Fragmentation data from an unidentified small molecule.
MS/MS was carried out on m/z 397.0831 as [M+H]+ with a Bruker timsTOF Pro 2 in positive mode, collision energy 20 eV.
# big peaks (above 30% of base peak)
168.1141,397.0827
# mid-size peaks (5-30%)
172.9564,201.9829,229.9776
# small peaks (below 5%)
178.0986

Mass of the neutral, [M+H]+ basis: 397.0831 - 1.0073 = 396.0758 Da
Only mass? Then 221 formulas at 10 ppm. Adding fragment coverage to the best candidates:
C11H15F2N6O6P -0.1 ppm, 100%
C17H18Cl2N4O3 +0.6 ppm, 100%
C12H15ClF2N6O5 -0.6 ppm, 100%
Equal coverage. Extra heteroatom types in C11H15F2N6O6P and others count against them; C17H18Cl2N4O3 stands (+0.6 ppm, RDBE 10).
Reading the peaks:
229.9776 C9H6Cl2NO2+, loss of C8H13N3O
201.9829 C8H6Cl2NO+, loss of C9H13N3O2
172.9564 C7H3Cl2O+, loss of C10H16N4O2
168.1141 C8H14N3O+, loss of C9H5Cl2NO2
Answer: C17H18Cl2N4O3, O=C(CNC(=O)c1ccc(Cl)c(Cl)c1)Nc1cnn(CC2CCCO2)c1
